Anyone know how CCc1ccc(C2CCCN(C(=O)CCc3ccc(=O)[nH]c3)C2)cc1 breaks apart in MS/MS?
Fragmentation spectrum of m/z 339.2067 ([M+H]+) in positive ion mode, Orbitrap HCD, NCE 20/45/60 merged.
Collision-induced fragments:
70.065|93 C4H8N+
84.080|160 C5H10N+
108.044|488 C6H6NO+
117.069|82 C9H9+
119.085|387 C9H11+
122.060|73 C7H8NO+
145.101|82 C11H13+
150.055|181 C8H8NO2+
172.075|229 C11H10NO+
173.132|127 C13H17+
190.159|265 C13H20N+
339.206|1000 C21H27N2O2+
